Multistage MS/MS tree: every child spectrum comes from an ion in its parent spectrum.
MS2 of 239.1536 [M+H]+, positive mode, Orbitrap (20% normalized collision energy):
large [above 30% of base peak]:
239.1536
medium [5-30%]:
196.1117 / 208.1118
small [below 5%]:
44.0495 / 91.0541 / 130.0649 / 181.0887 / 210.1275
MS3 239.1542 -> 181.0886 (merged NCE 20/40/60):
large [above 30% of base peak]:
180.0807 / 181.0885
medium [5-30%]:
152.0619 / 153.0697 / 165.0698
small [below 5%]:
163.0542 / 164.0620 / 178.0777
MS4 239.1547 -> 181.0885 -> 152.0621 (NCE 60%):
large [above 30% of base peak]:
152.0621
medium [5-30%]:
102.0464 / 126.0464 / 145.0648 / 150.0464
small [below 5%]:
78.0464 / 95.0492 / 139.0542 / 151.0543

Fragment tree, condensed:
C16H19N2+ -(C3H8N)-> C13H11N+ -(CH3N)-> C12H8+
Best-fit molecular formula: C16H18N2. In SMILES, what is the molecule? CN1Cc2c(N)cccc2C(c2ccccc2)C1. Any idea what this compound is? Nomifensine.
